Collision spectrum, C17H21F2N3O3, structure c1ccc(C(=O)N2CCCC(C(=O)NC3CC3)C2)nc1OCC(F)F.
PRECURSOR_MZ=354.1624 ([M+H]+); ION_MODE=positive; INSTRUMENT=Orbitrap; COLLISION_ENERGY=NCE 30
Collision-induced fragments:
strong (>30%): 151.123 [C9H15N2+] 176.052 204.047
medium (5-30%): 225.084 [C11H11F2N2O+] 297.105 [C14H15F2N2O3+]
weak (<5%): 186.036 [C8H6F2NO2+]
